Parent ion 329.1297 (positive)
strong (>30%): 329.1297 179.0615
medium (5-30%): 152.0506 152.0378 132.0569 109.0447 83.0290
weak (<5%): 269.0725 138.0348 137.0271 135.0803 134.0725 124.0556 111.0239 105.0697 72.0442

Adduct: [M+H]+
Candidate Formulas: C18H17FN2O3 (+0.3 ppm), C11H17FN8OS (-1.8 ppm), C13H20F4N2OS (-2.5 ppm), C12H23Cl2FN4O (-2.7 ppm), C13H26ClFN2S2 (+4.3 ppm); 30 CHNOPSFCl formulas within 5 ppm
Formula: C18H17FN2O3
Rdbe: 11
Smiles: COc1ccc(C2CN(c3nc4ccc(F)cc4o3)CCO2)cc1
Instrument: Orbitrap ID-X
Collision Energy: stepped or merged NCE 20/30/60
